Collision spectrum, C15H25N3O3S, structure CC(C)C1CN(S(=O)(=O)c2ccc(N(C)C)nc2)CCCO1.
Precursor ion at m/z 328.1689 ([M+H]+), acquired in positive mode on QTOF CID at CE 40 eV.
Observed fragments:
# above 30% of base peak
139.087	137.072	123.092 [C7H11N2+]	122.084 [C7H10N2+]	121.077 [C7H9N2+]
# 5-30%
328.170 [C15H26N3O3S+]	187.054	185.038	142.123 [C8H16NO+]	114.092 [C6H12NO+]	108.069 [C6H8N2+]	107.061 [C6H7N2+]	94.066 [C6H8N+]	80.050 [C5H6N+]
# below 5%
111.092	93.058 [C6H7N+]
CCS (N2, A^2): 179.7
